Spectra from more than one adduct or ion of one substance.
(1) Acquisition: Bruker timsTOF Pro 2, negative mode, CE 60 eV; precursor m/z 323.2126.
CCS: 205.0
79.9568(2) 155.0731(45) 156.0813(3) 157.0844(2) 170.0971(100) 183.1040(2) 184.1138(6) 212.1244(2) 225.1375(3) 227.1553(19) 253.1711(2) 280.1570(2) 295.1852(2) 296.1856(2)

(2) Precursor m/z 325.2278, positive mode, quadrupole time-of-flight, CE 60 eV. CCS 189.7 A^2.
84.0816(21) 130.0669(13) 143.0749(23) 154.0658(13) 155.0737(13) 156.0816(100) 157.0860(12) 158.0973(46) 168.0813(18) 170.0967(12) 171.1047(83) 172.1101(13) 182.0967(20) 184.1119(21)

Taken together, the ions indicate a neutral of 324.2199 from 323.2126 as [M-H]-, 324.2205 from 325.2278 as [M+H]+.
- Formula: C21H28N2O
- Write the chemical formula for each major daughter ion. from the [M+H]+ precursor, 171.1047 C12H13N+, 158.0973 C11H12N+, 156.0816 C11H10N+, 143.0749 C10H9N+, 84.0816 C5H10N+
- Annotated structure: CCc1cccc2c(C3CCN(C(=O)CC4CCC4)CC3)c[nH]c12
